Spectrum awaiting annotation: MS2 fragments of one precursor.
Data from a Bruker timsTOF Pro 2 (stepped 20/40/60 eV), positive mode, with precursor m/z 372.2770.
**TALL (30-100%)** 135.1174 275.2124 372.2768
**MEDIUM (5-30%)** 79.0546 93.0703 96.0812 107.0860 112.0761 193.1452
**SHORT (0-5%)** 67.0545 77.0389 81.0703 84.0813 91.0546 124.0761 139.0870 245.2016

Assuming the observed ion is [M+H]+, M is 372.2770 - 1.0073 = 371.2697 Da.
Mass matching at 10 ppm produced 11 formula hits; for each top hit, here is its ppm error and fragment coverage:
C18H34FN5O2 +0.2 ppm, 71%
C19H38N3O2P -1.2 ppm, 69%
C21H33N5O +3.3 ppm, 100%
C18H37N5OS -5.8 ppm, 71%
C20H37NO5 +6.9 ppm, 69%
Going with C21H33N5O here - most fragments fit it, +3.3 ppm off, RDBE 8.
Fragment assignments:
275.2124 C17H27N2O+, loss of C4H7N3
135.1174 C10H15+, loss of C11H19N5O
112.0761 C6H10NO+, loss of C15H24N4
107.0860 C8H11+, loss of C13H23N5O
96.0812 C6H10N+, loss of C15H24N4O
93.0703 C7H9+, loss of C14H25N5O
79.0546 C6H7+, loss of C15H27N5O
Parts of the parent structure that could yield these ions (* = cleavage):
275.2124 *CC1CCCN1CC(=O)NC1C2CC3CC(C2)CC1C3
135.1174 *C1C2CC3CC(C2)CC1C3
112.0761 *C(=O)CN1CCCC1*
96.0812 *CC1CCCN1C*
In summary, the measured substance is Cc1nc(C)n(CC2CCCN2CC(=O)NC2C3CC4CC(C3)CC2C4)n1, of composition C21H33N5O.
